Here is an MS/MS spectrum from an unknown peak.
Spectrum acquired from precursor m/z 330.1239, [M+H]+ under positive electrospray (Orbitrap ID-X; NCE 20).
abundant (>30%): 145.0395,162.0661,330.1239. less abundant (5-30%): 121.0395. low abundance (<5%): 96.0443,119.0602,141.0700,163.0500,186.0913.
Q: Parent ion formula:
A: C20H16N3O2+
Q: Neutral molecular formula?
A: C20H15N3O2
Q: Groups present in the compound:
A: amide; benzene ring; pyridine
Q: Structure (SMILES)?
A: O=C(Cc1cccc2ccccc12)Nc1cc(-c2ccccn2)no1
Q: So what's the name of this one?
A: 2-(NAPHTHALEN-1-YL)-N-[3-(PYRIDIN-2-YL)-1,2-OXAZOL-5-YL]ACETAMIDE
